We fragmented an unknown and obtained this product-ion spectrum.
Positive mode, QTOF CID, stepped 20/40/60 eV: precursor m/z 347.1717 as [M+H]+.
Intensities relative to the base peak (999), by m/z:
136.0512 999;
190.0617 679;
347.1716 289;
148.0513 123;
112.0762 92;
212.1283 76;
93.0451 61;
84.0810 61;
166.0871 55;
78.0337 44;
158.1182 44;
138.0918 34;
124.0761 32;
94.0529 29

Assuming [M+H]+, subtracting the adduct gives 347.1717 - 1.0073 = 346.1644 Da for the neutral.
Even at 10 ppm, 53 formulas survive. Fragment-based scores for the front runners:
C17H22N4O4 +0.9 ppm, 100%
C10H22N10O2S -1.1 ppm, 100%
C15H27N2O5P -3.9 ppm, 100%
Tied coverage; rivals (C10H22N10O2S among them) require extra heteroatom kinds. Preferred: C17H22N4O4, +0.9 ppm, RDBE 9.
Assigned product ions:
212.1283 C11H18NO3+, loss of C6H5N3O
190.0617 C9H8N3O2+, loss of C8H15NO2
166.0871 C9H12NO2+, loss of C8H11N3O2
148.0513 C7H6N3O+, loss of C10H17NO3
136.0512 C6H6N3O+, loss of C11H17NO3
112.0762 C6H10NO+, loss of C11H13N3O3
84.0810 C5H10N+, loss of C12H13N3O4; tetrahydropyridinium (piperidine type)
Cleaved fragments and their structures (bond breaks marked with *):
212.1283 *CCC(=O)N1CCCC(C(=O)OCC)C1
190.0617 *C(=O)CCn1nc2ccccn2c1=O
166.0871 *CCC(=O)N1CCCC(C(*)=O)C1
148.0513 *Cn1nc2ccccn2c1=O
Everything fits CCOC(=O)C1CCCN(C(=O)CCn2nc3ccccn3c2=O)C1, a C17H22N4O4 molecule.
